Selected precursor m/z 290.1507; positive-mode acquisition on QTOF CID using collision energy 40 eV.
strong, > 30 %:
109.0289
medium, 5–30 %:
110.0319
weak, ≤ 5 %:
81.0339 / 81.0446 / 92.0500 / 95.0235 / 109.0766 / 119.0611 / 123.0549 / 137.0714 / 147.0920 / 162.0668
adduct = [M+H]+
neutral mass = 289.1426
formula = C15H19N3O3
precursor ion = C15H20N3O3+
fragments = 109.0766 C6H9N2+; 109.0289 C6H5O2+
smiles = CCn1cc(C2OCCC2NC(=O)c2occc2C)cn1
